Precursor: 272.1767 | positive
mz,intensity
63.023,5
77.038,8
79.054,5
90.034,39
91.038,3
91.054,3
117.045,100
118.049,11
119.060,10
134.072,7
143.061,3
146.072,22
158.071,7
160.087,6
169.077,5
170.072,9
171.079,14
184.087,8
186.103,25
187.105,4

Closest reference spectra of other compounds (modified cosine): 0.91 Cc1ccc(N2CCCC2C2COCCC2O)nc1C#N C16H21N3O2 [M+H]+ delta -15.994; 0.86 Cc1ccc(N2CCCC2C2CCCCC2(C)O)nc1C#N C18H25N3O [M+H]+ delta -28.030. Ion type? [M+H]+. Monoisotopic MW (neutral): 271.1685. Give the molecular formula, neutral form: C16H21N3O. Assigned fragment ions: 186.103 C11H12N3+; 117.045 C7H5N2+; 90.034 C6H4N+. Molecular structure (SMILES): Cc1nc(N2CCCC2C2CCCOC2)ccc1C#N. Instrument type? Bruker timsTOF Pro 2. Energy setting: 60 eV. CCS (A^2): 162.8.
